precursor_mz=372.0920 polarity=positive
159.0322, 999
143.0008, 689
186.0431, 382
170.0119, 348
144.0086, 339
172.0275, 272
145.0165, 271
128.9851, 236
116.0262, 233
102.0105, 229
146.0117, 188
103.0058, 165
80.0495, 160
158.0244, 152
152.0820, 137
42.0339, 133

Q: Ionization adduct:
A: [M+H]+
Q: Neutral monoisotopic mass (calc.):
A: 371.0848
Q: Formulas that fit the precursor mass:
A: C16H16ClF2N3O3 (-0.3 ppm), C15H8F3N9 (-2.0 ppm), C12H17F3N3O5P (-2.9 ppm); 61 CHNOPSFCl formulas within 5 ppm
Q: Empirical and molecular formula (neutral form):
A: C16H16ClF2N3O3
Q: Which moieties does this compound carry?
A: methoxy; benzene ring; morpholine; pyrimidine; aryl chloride
Q: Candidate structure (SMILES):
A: COc1ncc(Cl)c(N2CCOC(c3ccc(OC(F)F)cc3)C2)n1
Q: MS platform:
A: Orbitrap ID-X
Q: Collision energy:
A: NCE 60%
